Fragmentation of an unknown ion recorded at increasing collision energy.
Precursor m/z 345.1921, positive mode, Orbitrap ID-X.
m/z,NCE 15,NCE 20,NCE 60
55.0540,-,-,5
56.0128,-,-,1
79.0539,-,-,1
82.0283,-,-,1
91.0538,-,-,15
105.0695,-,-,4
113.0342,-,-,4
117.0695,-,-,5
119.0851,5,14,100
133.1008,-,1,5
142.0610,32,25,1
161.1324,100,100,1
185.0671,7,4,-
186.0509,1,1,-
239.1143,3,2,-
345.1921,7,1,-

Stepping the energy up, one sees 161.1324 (C12H17+) lose its lead to 119.0851 (C9H11+).
- Name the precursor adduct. [M+H]+
- Top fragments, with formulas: 161.1324 C12H17+, 142.0610 C5H8N3O2+, 119.0851 C9H11+, 91.0538 C7H7+
- MolecularFormula: C18H24N4O3
- Structure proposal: CCc1ccc(C(NC(=O)N2CC3(C2)NC(=O)NC3=O)C(C)C)cc1
